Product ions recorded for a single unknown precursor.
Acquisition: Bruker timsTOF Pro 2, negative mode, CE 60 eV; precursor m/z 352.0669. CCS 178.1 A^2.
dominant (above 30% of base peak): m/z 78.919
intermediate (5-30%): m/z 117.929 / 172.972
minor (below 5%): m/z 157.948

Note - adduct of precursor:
[M-H]-
Based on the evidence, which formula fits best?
C15H20BrN3O2
List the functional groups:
amide, pyrazole, aryl bromide
Tentative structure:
CCc1n[nH]c(C(=O)N2CC3(CCCO3)C2C2CC2)c1Br
Chemical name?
2-(4-bromo-3-ethyl-1H-pyrazole-5-carbonyl)-1-cyclopropyl-5-oxa-2-azaspiro[3.4]octane
